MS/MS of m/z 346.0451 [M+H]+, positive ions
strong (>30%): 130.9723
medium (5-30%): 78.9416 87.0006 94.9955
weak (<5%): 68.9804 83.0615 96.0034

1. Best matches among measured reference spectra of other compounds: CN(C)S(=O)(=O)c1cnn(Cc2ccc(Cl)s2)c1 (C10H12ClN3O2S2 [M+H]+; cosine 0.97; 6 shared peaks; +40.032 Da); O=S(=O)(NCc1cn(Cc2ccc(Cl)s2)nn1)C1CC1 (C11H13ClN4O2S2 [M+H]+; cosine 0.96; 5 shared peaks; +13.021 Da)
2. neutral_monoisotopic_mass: 345.0372
3. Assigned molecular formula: C13H16ClN3O2S2
4. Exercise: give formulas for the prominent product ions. 130.9723 C5H4ClS+; 96.0034 C5H4S+; 94.9955 C5H3S+; 83.0615 C4H7N2+
5. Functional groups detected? sulfone, tertiary amine, thiophene, pyrazole, aryl chloride
6. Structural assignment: Cn1cc(C2CS(=O)(=O)CCN2Cc2ccc(Cl)s2)cn1
7. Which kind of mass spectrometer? Bruker timsTOF Pro 2
8. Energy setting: 60 eV
9. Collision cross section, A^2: 177.9
